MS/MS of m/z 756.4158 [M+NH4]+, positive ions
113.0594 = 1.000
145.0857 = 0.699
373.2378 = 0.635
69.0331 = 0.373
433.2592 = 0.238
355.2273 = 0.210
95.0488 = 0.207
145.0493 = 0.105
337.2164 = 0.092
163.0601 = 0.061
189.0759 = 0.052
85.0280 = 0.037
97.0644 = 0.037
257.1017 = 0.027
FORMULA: C38H58O14
FRAGMENTS: 373.2378 C23H33O4+; 145.0857 C7H13O3+; 113.0594 C6H9O2+
NP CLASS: Terpenoids > Steroids > Cardenolides
NAME: Urechitoxin
SMILES: COC1CC(OC2CCC3(C)C(CCC4C3CCC3(C)C(C5=CC(=O)OC5)C(OC(C)=O)CC43O)C2)OC(C)C1OC1OC(CO)C(O)C(O)C1O
MAIN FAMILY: Apocynaceae
INSTRUMENT: Orbitrap ID-X
COLLISION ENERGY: NCE 20
